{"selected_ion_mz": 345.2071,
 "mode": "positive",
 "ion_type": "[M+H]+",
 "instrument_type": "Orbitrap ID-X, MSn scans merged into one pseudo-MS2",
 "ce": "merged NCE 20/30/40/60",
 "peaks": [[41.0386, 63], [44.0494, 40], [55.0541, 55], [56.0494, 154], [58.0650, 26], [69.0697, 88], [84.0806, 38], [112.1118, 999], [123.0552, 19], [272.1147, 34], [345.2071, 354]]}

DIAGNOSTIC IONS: 84.0806 = tetrahydropyridinium (piperidine type)
FORMULA: C22H24N4
SMILES: c1ccc(-c2cn3c4ccccc4nc3n2CCN2CCCCC2)cc1
